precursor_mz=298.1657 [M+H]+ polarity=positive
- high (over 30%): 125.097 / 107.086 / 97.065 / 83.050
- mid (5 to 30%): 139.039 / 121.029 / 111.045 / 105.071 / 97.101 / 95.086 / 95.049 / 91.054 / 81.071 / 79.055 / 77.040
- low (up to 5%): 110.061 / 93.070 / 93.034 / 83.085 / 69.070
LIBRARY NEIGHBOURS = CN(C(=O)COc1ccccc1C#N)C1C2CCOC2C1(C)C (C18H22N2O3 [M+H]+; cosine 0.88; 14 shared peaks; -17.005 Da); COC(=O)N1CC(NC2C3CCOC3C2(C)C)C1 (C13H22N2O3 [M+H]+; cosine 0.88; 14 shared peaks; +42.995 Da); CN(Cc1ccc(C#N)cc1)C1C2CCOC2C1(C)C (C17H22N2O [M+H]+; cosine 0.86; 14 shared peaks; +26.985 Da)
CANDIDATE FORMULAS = C16H19N5O (-1.8 ppm), C15H23NO5 (+2.7 ppm), C12H27NO5S (-8.7 ppm); 18 CHNOPSFCl formulas within 10 ppm
FORMULA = C15H23NO5
PRECURSOR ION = C15H24NO5+
GROUPS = amide, alcohol
SMILES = CC1(C)C(NC(=O)C2=CC(O)C(O)C(O)C2)C2CCOC21
INSTRUMENT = Bruker timsTOF Pro 2
COLLISION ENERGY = 40 eV
CCS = 175.2
